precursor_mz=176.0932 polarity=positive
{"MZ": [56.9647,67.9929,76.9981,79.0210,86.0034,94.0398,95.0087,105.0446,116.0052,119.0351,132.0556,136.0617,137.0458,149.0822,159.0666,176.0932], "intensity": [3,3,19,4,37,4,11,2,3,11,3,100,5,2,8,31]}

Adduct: [M+H]+
Formula: C8H9N5
Fragments: 159.0666 C8H7N4+; 136.0617 C5H6N5+; 119.0351 C5H3N4+
Neutral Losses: H3N (ammonia) to 159.0666
Class: Organoheterocyclic compounds > Imidazopyrimidines > Purines and purine derivatives
Name: (Z)-9-Propenyladenine
Smiles: CC=Cn1cnc2c(N)ncnc21
Instrument: Orbitrap ID-X
Collision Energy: NCE 45%
